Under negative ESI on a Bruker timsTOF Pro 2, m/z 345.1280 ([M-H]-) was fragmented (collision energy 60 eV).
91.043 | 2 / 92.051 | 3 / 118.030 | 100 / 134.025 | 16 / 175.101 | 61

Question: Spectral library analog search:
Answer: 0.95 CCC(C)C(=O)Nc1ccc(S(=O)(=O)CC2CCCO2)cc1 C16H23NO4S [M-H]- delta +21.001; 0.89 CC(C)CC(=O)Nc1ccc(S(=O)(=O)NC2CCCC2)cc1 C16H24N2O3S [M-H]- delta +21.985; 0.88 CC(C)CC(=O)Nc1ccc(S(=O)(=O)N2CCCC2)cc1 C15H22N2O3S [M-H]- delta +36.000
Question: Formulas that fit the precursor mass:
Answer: C18H22N2O3S (+0.5 ppm), C12H28Cl2N4OS (-2.3 ppm), C14H21F2N4O2P (-5.0 ppm), C12H24F2N2O5S (-6.1 ppm); 76 CHNOPSFCl formulas within 10 ppm
Question: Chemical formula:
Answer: C18H22N2O3S
Question: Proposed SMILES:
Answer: CN(c1ccccc1)S(=O)(=O)c1ccc(NC(=O)C(C)(C)C)cc1
Question: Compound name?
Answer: 2,2-dimethyl-N-{4-[methyl(phenyl)sulfamoyl]phenyl}propanamide
